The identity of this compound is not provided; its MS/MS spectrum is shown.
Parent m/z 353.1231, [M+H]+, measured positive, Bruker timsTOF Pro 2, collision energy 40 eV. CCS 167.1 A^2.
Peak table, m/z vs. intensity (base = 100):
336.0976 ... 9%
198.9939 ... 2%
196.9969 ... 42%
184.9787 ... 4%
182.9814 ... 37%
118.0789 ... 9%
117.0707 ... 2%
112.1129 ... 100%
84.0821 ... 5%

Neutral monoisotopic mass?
352.1150
What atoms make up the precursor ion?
C17H26BrN2O+
Peak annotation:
336.0976 C17H23BrNO+; 196.9969 C9H10Br+; 182.9814 C8H8Br+; 118.0789 C9H10+; 112.1129 C7H14N+
Give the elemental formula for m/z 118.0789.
C9H10+
Which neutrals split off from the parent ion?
H3N (ammonia) to 336.0976
Substructure-indicative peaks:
84.0821 = tetrahydropyridinium (piperidine type)
Chemical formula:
C17H25BrN2O
What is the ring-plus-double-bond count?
6
Key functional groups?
amide; primary amine; benzene ring; piperidine; aryl bromide
What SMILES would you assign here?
Cc1cc(CCC(=O)N2CCCC(C(C)N)C2)ccc1Br
What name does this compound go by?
1-[3-(1-aminoethyl)piperidin-1-yl]-3-(4-bromo-3-methylphenyl)propan-1-one
